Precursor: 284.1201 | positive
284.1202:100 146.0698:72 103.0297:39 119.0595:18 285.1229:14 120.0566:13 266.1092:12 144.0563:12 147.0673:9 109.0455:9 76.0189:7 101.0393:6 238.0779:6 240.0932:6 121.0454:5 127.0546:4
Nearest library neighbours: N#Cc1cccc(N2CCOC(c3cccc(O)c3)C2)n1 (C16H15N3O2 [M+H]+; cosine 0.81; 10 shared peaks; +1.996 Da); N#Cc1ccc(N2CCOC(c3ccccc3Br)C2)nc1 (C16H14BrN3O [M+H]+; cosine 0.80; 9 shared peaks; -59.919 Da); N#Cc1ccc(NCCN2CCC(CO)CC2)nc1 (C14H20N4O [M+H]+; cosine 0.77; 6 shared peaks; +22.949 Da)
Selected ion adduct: [M+H]+
neutral_monoisotopic_mass: 283.1121
Possible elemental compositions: C13H15F2N3O2 (-1.4 ppm), C8H16ClF2N7 (+1.6 ppm), C16H14FN3O (+2.6 ppm), C11H14F5N3 (+7.2 ppm); 21 CHNOPSFCl formulas within 10 ppm
Molecular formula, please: C16H14FN3O
Which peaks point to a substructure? 109.0455 = fluorobenzyl
Structure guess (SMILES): N#Cc1ccc(N2CCOC(c3ccc(F)cc3)C2)nc1
MS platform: Bruker timsTOF Pro 2
Energy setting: stepped 20/40/60 eV
CCS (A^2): 170.5
